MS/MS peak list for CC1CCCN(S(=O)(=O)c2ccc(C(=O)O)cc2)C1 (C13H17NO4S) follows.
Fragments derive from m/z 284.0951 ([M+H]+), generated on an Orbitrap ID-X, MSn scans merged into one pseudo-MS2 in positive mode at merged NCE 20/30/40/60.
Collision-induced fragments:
44.0494 43 C2H6N+ / 55.0541 15 C4H7+ / 56.0494 21 C3H6N+ / 65.0382 11 / 70.0650 12 C4H8N+ / 79.0210 10 / 83.0858 14 C6H11+ / 84.0806 91 / 98.0964 100 C6H12N+ / 99.1042 64 C6H13N+ / 123.0223 10 / 149.0121 9 / 184.9903 9 / 214.0182 11 C8H8NO4S+ / 284.0969 92 C13H18NO4S+
